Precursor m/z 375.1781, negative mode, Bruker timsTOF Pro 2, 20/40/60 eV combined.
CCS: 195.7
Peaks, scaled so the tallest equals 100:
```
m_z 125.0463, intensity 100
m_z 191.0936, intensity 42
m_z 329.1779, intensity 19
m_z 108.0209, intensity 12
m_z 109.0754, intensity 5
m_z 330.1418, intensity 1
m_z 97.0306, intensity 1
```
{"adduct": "[M+HCOO]-", "neutral_mass": "330.1804", "precursor_ion": "C17H23N6O4-", "fragments": "191.0936 C9H11N4O-; 125.0463 C4H5N4O-; 109.0754 C6H9N2-; 108.0209 C4H2N3O-", "formula": "C16H22N6O2", "rdbe": "9", "groups": "amide; aniline nitrogen; piperidine; imidazole", "smiles": "Cc1ccc(C(=O)N2CCC(n3cnc(C(N)=O)c3N)CC2)n1C"}
